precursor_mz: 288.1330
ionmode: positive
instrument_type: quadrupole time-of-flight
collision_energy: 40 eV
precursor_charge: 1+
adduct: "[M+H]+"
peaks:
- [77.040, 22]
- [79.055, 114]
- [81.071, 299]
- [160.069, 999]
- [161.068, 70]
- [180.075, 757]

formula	C13H16F3N3O
smiles	C1=CCC(C(=O)Nc2c(C)c(C(F)(F)F)nn2C)CC1
name	N-[1,4-dimethyl-3-(trifluoromethyl)-1H-pyrazol-5-yl]cyclohex-3-ene-1-carboxamide
